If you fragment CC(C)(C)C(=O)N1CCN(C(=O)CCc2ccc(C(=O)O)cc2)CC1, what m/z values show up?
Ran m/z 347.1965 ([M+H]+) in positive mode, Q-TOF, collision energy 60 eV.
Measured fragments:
DOMINANT (30-100%): m/z 103.055 [C8H7+], 100.078 [C5H10NO+]
INTERMEDIATE (5-30%): m/z 170.086, 186.046
